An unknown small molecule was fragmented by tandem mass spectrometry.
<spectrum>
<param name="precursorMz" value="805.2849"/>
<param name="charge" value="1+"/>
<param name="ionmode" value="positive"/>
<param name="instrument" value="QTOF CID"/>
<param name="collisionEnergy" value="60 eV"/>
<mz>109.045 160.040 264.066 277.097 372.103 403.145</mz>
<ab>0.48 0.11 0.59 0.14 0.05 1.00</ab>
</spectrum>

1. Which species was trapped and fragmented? [2M+H]+
2. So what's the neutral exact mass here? 402.1380
3. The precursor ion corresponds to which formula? C48H39F2N4O6+
4. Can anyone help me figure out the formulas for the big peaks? 403.145 C24H20FN2O3+; 372.103 C23H15FNO3+; 277.097 C17H13N2O2+; 264.066 C16H10NO3+; 160.040 C9H6NO2+; 109.045 C7H6F+
5. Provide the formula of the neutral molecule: C24H19FN2O3
6. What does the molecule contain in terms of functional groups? amide, imide, benzene ring, aryl fluoride
7. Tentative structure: c1cccc2c1C(=O)N(Cc1cccc(C(=O)N(C)Cc3ccccc3F)c1)C2=O
8. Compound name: 3-[(1,3-dioxo-2,3-dihydro-1H-isoindol-2-yl)methyl]-N-[(2-fluorophenyl)methyl]-N-methylbenzamide
